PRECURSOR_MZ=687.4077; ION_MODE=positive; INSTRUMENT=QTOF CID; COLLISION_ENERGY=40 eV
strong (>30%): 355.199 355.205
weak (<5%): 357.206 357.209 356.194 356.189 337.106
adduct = [2M+Na]+
formula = C19H28N2O3
